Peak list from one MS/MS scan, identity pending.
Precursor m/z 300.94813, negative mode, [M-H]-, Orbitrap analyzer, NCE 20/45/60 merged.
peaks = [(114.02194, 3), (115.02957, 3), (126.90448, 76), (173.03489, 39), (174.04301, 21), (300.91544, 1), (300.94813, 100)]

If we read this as [M-H]-, the neutral should be 300.94813 + 1.0073 = 301.9554 Da.
The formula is C9H7IN2O2 (+0.6 ppm, RDBE 7).
Proposed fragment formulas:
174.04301 C9H6N2O2-, loss of an iodine radical (I)
173.03489 C9H5N2O2-, loss of hydrogen iodide (HI)
126.90448 I-, loss of C9H6N2O2; iodide
115.02957 C7H3N2-, loss of C2H3IO2
Assign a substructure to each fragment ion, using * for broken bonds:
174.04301 *c1[nH]nc2ccc(C(=O)OC)cc12
173.03489 *c1[nH]nc2ccc(C(=O)OC)cc12
115.02957 *c1ccc2n[nH]c(*)c2c1
Annotation: COC(=O)c1ccc2n[nH]c(I)c2c1, C9H7IN2O2
